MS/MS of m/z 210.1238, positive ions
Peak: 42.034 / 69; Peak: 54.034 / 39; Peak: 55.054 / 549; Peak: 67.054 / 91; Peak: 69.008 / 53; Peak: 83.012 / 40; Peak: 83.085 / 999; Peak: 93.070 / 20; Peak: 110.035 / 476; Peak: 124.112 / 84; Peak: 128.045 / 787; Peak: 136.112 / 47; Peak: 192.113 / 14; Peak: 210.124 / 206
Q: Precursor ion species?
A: [M+H]+
Q: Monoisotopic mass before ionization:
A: 209.1164
Q: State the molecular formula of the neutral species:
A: C10H15N3O2
Q: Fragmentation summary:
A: 128.045 C4H6N3O2+; 83.085 C6H11+; 55.054 C4H7+
Q: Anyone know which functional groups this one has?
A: carboxylic acid
Q: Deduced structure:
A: Cc1c(C(=O)O)nnn1CC1CCCC1
Q: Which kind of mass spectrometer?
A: Orbitrap ID-X
Q: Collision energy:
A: NCE 30%
